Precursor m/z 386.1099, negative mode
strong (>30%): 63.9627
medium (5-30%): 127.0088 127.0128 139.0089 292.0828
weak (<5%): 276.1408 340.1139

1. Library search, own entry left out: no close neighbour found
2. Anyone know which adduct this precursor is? [M+HCOO]-
3. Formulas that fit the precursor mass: C16H23NO3S2 (-0.7 ppm), C14H17F2N5OS (-1.4 ppm), C8H20Cl2F3N7 (+2.2 ppm), C19H19NO3S (+9.2 ppm); 63 CHNOPSFCl formulas within 10 ppm
4. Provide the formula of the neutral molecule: C16H23NO3S2
5. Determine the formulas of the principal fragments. 276.1408 C16H22NOS-, 63.9627 O2S-
6. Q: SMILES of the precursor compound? O=C(CC1CS(=O)(=O)C1)NCC1(c2cccs2)CCCCC1
7. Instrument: Bruker timsTOF Pro 2
8. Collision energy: 40 eV
9. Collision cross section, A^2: 188.8
